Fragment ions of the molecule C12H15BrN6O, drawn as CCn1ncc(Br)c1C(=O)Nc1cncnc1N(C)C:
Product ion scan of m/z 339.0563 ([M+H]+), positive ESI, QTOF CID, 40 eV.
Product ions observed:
mass/charge abundance
165.0774 1.00
146.9555 0.18
311.0259 0.09
339.0575 0.07
174.9870 0.07
139.0978 0.06
200.9654 0.05
109.0636 0.04
172.9350 0.04
123.0667 0.04
265.9689 0.03
245.1153 0.03
CCS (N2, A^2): 170.0
